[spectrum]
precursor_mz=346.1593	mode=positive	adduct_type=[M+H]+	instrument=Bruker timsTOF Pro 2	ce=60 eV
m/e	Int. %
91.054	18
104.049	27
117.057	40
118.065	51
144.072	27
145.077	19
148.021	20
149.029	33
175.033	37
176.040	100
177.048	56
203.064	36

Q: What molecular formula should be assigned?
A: C18H23N3O2S
Q: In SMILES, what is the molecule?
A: CNC(=O)C(C)Sc1ncc(-c2ccccc2)n1CC1CCCO1
